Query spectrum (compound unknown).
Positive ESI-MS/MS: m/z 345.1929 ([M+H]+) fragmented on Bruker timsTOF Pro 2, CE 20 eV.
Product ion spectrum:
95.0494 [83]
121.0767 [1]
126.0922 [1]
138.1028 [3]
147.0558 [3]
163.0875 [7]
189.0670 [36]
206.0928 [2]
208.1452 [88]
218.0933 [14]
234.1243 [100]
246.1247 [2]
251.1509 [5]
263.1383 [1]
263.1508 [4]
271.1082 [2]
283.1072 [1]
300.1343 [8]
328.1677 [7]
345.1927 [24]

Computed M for [M+H]+: 345.1929 - 1.0073 = 344.1856
A 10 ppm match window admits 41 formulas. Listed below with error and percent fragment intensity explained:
C11H24N10OS +0.3 ppm, 100%
C18H24N4O3 +2.3 ppm, 100%
C16H29N2O4P -2.5 ppm, 88%
C13H25ClN8O +4.8 ppm, 99%
C16H23F3N4O +9.4 ppm, 88%
Tied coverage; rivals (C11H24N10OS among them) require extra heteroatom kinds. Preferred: C18H24N4O3, +2.3 ppm, RDBE 9.
Breaking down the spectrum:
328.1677 C18H22N3O3+, loss of ammonia (H3N)
300.1343 C16H18N3O3+, loss of dimethylamine or ethylamine (C2H7N)
234.1243 C12H16N3O2+, loss of C6H9NO
218.0933 C11H12N3O2+, loss of C7H13NO
208.1452 C11H18N3O+, loss of C7H7NO2
189.0670 C10H9N2O2+, loss of C8H16N2O
95.0494 C6H7O+, loss of C12H18N4O2
The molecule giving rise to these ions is CCN1C(=O)CCC(C(=O)NCc2occc2C)C1c1ccnn1C (C18H24N4O3).
